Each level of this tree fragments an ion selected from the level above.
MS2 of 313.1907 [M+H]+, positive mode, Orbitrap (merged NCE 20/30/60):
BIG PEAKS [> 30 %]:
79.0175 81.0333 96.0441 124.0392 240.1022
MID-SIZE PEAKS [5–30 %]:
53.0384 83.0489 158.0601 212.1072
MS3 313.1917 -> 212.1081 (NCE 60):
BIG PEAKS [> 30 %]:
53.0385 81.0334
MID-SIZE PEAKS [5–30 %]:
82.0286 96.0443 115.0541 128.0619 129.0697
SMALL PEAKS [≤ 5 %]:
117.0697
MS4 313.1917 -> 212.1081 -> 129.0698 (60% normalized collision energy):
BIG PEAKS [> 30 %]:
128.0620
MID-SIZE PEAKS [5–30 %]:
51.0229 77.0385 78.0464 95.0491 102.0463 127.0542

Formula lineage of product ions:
C19H25N2O2+ -(C5H11NO)-> C14H14NO+
Question: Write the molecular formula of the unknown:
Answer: C19H24N2O2
Question: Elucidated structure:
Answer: c1(C(=O)NC2Cc3ccccc3C2)ccc(CN(CC)CC)o1
